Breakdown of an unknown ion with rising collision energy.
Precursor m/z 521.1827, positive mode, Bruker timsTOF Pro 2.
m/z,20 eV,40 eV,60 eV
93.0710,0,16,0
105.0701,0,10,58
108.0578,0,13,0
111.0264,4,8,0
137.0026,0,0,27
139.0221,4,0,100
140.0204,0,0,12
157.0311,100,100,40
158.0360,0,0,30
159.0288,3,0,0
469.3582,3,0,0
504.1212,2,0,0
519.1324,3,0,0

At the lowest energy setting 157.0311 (C7H9O2S+) is the base peak; at the highest, 139.0221 (C7H7OS+) is.
Adduct	[2M+H]+
Formula	C15H16O2S
Smiles	Cc1ccccc1S(=O)(=O)C(C)c1ccccc1
Name	1-methyl-2-(1-phenylethanesulfonyl)benzene
